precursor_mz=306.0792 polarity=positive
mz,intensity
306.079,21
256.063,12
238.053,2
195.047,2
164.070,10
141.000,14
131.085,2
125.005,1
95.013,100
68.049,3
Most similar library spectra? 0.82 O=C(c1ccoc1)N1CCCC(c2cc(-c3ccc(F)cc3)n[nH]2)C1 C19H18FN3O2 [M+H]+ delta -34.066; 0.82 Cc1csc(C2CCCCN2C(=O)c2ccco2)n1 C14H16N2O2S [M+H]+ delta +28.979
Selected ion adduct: [M+H]+
Candidate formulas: C15H15NO4S (-0.8 ppm), C8H10ClF2N9 (+1.1 ppm), C8H15N7O2S2 (-3.1 ppm), C10H18F3NO2S2 (-3.9 ppm); 28 CHNOPSFCl formulas within 5 ppm
Candidate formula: C15H15NO4S
Assign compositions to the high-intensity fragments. 164.070 C9H10NO2+, 141.000 C6H5O2S+, 95.013 C5H3O2+
Unsaturation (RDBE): 9
What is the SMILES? O=C(c1ccco1)N1CCC(S(=O)(=O)c2ccccc2)C1
MS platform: Orbitrap ID-X
Energy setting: NCE 30
